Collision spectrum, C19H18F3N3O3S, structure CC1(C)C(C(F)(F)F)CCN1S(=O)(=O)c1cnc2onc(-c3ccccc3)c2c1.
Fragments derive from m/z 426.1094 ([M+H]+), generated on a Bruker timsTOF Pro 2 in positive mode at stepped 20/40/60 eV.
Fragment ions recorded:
426.1107, 100
197.0719, 51
213.0669, 37
261.0333, 22
196.0635, 20
195.0564, 16
168.0688, 10
185.0718, 8
140.0503, 6
167.0609, 5
77.0389, 4
128.0501, 4
CCS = 191.5
